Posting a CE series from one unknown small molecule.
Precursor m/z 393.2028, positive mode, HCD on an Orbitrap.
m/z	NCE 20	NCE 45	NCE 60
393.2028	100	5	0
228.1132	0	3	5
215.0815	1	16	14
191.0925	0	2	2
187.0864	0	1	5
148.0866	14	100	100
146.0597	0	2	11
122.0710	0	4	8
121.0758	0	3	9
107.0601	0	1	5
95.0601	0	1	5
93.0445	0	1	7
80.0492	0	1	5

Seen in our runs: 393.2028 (C21H25N6O2+) tops the low-energy scan, 148.0866 (C8H10N3+) tops the high-energy scan.
ADDUCT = [M+H]+
FRAGMENTS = 215.0815 C12H11N2O2+, 148.0866 C8H10N3+
FORMULA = C21H24N6O2
SMILES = COc1cccc(-c2cc(C(=O)N(C)C3CN(c4ccc(C)nn4)C3)n(C)n2)c1
